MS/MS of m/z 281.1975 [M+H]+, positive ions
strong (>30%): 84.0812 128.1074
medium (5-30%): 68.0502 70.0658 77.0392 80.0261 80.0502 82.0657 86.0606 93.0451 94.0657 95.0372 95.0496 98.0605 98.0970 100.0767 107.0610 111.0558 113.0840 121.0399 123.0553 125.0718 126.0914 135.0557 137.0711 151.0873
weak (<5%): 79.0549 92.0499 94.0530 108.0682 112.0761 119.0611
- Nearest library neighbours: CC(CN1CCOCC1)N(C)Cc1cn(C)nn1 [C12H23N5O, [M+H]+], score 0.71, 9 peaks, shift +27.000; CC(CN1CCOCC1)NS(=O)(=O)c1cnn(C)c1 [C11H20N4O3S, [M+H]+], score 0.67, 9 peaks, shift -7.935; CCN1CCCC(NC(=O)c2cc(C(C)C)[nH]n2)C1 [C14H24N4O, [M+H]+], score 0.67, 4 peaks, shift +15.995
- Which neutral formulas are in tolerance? C14H24N4O2 (+1.1 ppm), C13H29ClN2O2 (-5.5 ppm), C13H28O6 (+5.8 ppm); 7 CHNOPSFCl formulas within 10 ppm
- Molecular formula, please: C14H24N4O2
- Major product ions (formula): 151.0873 C8H11N2O+; 128.1074 C7H14NO+; 86.0606 C4H8NO+; 84.0812 C5H10N+; 82.0657 C5H8N+
- Sum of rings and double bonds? 5
- What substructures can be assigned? methoxy, tertiary amine, morpholine
- Proposed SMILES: n1nc(OC)ccc1CN(C)C(C)CN1CCOCC1
- Compound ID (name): [(6-methoxypyridazin-3-yl)methyl](methyl)[1-(morpholin-4-yl)propan-2-yl]amine
- MS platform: Bruker timsTOF Pro 2
- Which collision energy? 60 eV
- Collision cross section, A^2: 161.6
